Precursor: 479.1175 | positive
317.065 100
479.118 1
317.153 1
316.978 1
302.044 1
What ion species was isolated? [M+H]+
What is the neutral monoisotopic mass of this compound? 478.1111
Candidate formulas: C35H14N2O (-0.8 ppm), C16H31O10PS2 (+1.3 ppm), C22H22O12 (-1.9 ppm), C18H24ClF5N2O3S (-2.9 ppm); 224 CHNOPSFCl formulas within 5 ppm
What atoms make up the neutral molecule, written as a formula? C22H22O12
Compound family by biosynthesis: Shikimates and Phenylpropanoids > Flavonoids
What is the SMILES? COc1c(OC2OC(CO)C(O)C(O)C2O)cc2oc(-c3ccc(O)c(O)c3)cc(=O)c2c1O
Best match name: Nepitrin
Instrument: Orbitrap ID-X
Energy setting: NCE 20
